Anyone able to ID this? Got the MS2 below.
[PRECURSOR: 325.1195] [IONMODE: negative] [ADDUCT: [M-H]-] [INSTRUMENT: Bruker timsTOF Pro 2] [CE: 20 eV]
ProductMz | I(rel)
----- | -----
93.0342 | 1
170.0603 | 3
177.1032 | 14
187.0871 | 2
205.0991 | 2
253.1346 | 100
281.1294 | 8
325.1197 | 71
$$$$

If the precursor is [M-H]-, then M = 325.1195 + 1.0073 = 326.1268 Da.
Formula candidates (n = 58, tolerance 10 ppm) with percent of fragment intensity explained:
C18H18N2O4 +0.4 ppm, 100%
C15H19FN2O5 -3.1 ppm, 100%
C12H19N6O3P +3.5 ppm, 100%
C16H23O5P -4.7 ppm, 100%
C11H15FN8O3 +5.1 ppm, 100%
Although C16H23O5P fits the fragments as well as C18H18N2O4 does, the formula is C18H18N2O4 (+0.4 ppm, RDBE 11).
Reading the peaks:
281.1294 C17H17N2O2-, loss of carbon dioxide (CO2)
253.1346 C16H17N2O-, loss of C2O3
177.1032 C10H13N2O-, loss of C8H4O3
It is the C18H18N2O4 compound drawn as O=C(O)C1CCCCN1C(=O)c1cc(Oc2ccccc2)ccn1.
